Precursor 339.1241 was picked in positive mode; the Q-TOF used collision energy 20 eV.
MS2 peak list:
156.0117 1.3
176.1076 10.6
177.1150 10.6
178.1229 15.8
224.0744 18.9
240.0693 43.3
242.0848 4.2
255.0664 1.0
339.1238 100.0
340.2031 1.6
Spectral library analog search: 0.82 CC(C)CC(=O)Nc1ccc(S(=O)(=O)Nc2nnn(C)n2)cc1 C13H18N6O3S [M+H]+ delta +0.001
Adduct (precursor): [M+H]+
Anyone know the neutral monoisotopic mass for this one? 338.1161
Formulas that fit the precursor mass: C12H22F4O4S (-2.0 ppm), C13H18N6O3S (+2.1 ppm), C9H22F3N4O2PS (+4.5 ppm), C15H27ClO2S2 (+8.1 ppm); 77 CHNOPSFCl formulas within 10 ppm
Which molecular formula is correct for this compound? C13H18N6O3S
Assign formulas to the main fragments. 242.0848 C11H16NO3S+; 240.0693 C11H14NO3S+; 224.0744 C11H14NO2S+; 178.1229 C11H16NO+; 176.1076 C11H14NO+
In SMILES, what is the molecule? Cn1nnc(NS(=O)(=O)c2ccc(NC(=O)C(C)(C)C)cc2)n1
